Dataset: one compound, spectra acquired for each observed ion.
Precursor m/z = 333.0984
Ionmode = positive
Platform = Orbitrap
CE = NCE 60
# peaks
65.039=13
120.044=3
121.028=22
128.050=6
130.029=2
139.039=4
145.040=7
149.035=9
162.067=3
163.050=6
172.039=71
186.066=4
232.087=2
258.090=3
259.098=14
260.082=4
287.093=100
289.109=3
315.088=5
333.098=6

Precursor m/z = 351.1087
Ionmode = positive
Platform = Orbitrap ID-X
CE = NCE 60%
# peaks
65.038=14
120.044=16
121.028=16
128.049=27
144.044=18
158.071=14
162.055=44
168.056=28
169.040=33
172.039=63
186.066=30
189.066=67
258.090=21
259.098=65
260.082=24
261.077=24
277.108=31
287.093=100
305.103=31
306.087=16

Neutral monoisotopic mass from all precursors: 350.1017 from 333.0984 as [M+H-H2O]+, 350.1014 from 351.1087 as [M+H]+.
Question: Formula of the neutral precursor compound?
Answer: C18H14N4O4
Question: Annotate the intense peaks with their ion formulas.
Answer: from the [M+H]+ precursor, 305.103 C17H13N4O2+; 287.093 C17H11N4O+; 277.108 C16H13N4O+; 259.098 C16H11N4+; 186.066 C10H8N3O+
Question: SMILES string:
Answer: O=C(O)c1cccc(Nc2ccnc(Nc3ccccc3C(=O)O)n2)c1
